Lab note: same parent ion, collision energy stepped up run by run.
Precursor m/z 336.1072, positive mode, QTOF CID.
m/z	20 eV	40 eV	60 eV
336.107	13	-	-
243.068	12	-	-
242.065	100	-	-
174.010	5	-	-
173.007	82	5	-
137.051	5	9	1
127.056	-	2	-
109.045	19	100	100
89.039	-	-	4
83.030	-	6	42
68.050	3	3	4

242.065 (C11H13FNO2S+) rules the low-energy spectrum, and 109.045 (C7H6F+) rules the high-energy one.
1. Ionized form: [M+H]+
2. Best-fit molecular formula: C17H18FNO3S
3. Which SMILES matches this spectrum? Cc1ccc(S(=O)(=O)N2CCC(Oc3ccccc3)C2)cc1F
4. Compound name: (3S)-1-(3-fluoro-4-methylbenzenesulfonyl)-3-phenoxypyrrolidine
